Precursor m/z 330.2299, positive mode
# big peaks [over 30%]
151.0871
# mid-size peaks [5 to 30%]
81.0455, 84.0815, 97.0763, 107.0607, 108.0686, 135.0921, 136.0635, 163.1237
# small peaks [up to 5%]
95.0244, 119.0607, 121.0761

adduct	[M+H]+
candidate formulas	C15H28FN5O2 (-0.2 ppm), C18H27N5O (+3.2 ppm), C18H35NS2 (+4.7 ppm); 10 CHNOPSFCl formulas within 10 ppm
formula	C18H27N5O
fragments	163.1237 C10H15N2+, 151.0871 C8H11N2O+, 135.0921 C8H11N2+, 108.0686 C6H8N2+, 107.0607 C6H7N2+, 97.0763 C5H9N2+, 84.0815 C5H10N+, 81.0455 C4H5N2+
diagnostic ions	84.0815 = tetrahydropyridinium (piperidine type)
smiles	CCn1ccnc1C1CCCCN1C(=O)c1cc(C(C)(C)C)n[nH]1
name	1-(3-tert-butyl-1H-pyrazole-5-carbonyl)-2-(1-ethyl-1H-imidazol-2-yl)piperidine
instrument	Bruker timsTOF Pro 2
collision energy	60 eV
